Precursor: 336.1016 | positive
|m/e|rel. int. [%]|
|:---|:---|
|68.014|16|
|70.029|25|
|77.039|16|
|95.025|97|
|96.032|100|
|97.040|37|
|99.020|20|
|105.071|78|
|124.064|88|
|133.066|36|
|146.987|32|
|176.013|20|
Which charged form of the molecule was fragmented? [M+H]+. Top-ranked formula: C15H17N3O4S. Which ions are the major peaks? 146.987 C3H3N2O3S+; 133.066 C9H9O+; 124.064 C6H8N2O+; 105.071 C8H9+; 97.040 C4H5N2O+; 96.032 C4H4N2O+; 95.025 C4H3N2O+; 77.039 C6H5+. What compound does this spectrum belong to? N-(4-hydroxy-2,3-dihydro-1H-inden-1-yl)-5H,6H,7H-pyrazolo[3,2-b][1,3]oxazine-3-sulfonamide. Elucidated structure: c1ccc(O)c2c1C(NS(=O)(=O)c1cnn3c1OCCC3)CC2. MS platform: Bruker timsTOF Pro 2. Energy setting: 60 eV. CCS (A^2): 170.8.
